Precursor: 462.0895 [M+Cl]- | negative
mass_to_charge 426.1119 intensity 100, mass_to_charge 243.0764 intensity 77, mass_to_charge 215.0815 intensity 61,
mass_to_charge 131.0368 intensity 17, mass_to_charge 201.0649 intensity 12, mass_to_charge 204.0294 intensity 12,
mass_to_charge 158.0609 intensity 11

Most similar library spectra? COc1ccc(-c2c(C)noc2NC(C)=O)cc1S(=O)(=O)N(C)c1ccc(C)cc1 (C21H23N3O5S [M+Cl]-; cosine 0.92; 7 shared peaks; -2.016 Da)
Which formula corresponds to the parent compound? C21H21N3O5S
Identify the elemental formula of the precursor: C21H21ClN3O5S-
Proposed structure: o1nc(C)c(-c2ccc(OC)c(S(=O)(=O)N3CCc4ccccc43)c2)c1NC(C)=O
Identify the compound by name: N-{4-[3-(2,3-DIHYDRO-1H-INDOLE-1-SULFONYL)-4-METHOXYPHENYL]-3-METHYL-1,2-OXAZOL-5-YL}ACETAMIDE
Instrument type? Orbitrap ID-X
CE: stepped or merged NCE 15/20/60
